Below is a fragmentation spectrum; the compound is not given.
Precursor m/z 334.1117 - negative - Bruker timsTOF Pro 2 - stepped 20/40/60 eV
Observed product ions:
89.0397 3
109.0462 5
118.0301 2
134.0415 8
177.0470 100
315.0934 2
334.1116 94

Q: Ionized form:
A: [M-H]-
Q: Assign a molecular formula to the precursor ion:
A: C18H13FN5O-
Q: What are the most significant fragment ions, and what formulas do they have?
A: 134.0415 C8H5FN-; 109.0462 C7H6F-; 89.0397 C7H5-
Q: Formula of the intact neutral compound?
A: C18H14FN5O
Q: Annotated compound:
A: N-[1-(4-cyanophenyl)-3-methyl-1H-1,2,4-triazol-5-yl]-3-fluoro-4-methylbenzamide
Q: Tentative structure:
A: Cc1nc(NC(=O)c2ccc(C)c(F)c2)n(-c2ccc(C#N)cc2)n1
